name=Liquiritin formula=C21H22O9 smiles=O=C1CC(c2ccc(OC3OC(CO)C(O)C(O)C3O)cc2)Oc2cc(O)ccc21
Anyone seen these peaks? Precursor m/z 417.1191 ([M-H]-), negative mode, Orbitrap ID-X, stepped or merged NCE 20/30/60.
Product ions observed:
91.0185 18 C6H3O-
119.0498 52 C8H7O-
135.0084 29 C7H3O3-
148.0161 4 C8H4O3-
153.0189 15
255.0653 100 C15H11O4-
417.1184 22 C21H21O9-
